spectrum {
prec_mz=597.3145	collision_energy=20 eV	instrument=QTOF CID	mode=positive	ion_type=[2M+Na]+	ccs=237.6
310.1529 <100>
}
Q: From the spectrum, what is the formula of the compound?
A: C16H21N3O2
Q: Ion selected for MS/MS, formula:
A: C32H42N6NaO4+
